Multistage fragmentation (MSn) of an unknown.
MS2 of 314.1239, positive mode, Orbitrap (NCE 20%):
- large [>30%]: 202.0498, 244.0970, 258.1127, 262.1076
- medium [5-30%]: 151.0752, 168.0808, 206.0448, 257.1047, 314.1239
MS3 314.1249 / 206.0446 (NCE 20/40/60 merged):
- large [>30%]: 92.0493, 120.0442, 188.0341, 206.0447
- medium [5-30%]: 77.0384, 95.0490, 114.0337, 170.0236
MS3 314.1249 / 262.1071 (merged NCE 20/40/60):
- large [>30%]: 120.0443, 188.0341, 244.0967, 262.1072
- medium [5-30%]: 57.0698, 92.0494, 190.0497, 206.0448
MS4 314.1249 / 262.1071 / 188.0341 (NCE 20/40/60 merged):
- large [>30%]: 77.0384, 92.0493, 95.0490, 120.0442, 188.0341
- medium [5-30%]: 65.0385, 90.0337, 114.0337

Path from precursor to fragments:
C15H16N5O3+, minus C4H12O3 gives C11H4N5+
C15H16N5O3+, minus H4O3 gives C15H12N5+
Q: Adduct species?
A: [M+H]+
Q: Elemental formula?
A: C15H15N5O3
Q: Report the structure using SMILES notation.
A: CCCCn1c(=O)c(C(=O)c2nn[nH]n2)c(O)c2ccccc21
